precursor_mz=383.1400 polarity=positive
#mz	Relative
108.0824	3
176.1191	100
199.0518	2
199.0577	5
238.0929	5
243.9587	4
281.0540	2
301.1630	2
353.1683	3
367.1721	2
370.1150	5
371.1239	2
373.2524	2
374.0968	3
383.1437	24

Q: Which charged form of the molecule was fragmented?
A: [M+K]+
Q: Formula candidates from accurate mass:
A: C19H24F4O (+1.5 ppm), C24H24O2 (-2.3 ppm), C17H24N6S (-4.3 ppm), C18H26F2O4 (-8.9 ppm); 50 CHNOPSFCl formulas within 10 ppm
Q: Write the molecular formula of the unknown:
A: C17H24N6S
Q: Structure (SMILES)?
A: C1CCc2nnc(C3CCCN(c4nc(C5CC5)ns4)C3)n2CC1
Q: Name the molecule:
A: 1-(3-cyclopropyl-1,2,4-thiadiazol-5-yl)-3-{5H,6H,7H,8H,9H-[1,2,4]triazolo[4,3-a]azepin-3-yl}piperidine
Q: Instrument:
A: Bruker timsTOF Pro 2
Q: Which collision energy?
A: 20 eV
Q: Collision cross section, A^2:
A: 186.7
